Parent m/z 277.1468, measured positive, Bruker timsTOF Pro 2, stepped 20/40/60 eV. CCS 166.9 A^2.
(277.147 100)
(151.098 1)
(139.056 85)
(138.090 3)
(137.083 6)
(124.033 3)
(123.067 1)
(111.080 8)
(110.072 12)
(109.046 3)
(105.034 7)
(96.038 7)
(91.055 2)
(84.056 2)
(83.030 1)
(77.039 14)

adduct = [M+H]+
formula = C14H17FN4O
fragments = 139.056 C8H8FO+, 96.038 C6H5F+, 77.039 C6H5+
diagnostic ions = 109.046 = fluorobenzyl; 91.055 = benzyl/tropylium; 77.039 = phenyl
name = 7-[(3-fluoro-4-methoxyphenyl)methyl]-3-methyl-5H,6H,7H,8H-[1,2,4]triazolo[4,3-a]pyrazine
smiles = COc1ccc(CN2CCn3c(C)nnc3C2)cc1F
